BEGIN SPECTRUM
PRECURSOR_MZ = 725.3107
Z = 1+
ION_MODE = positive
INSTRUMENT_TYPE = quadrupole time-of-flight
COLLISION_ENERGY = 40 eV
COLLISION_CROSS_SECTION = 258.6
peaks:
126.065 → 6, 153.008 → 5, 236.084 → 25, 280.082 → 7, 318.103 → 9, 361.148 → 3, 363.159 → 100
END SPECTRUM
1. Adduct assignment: [2M+H]+
2. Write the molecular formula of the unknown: C18H23ClN4O2
3. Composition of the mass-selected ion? C36H47Cl2N8O4+
4. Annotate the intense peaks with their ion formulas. 363.159 C18H24ClN4O2+; 236.084 C13H15ClNO+; 126.065 C5H8N3O+
5. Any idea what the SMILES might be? n1nc(CN(C)C)oc1C1CCCCN1C(=O)c1ccc(C)c(Cl)c1
